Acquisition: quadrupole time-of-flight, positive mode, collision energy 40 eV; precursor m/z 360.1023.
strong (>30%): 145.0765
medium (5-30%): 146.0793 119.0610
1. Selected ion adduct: [M+H]+
2. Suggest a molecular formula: C17H17N3O4S
3. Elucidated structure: Cc1ccn2cc(CNS(=O)(=O)c3ccc4c(c3)OCCO4)nc2c1
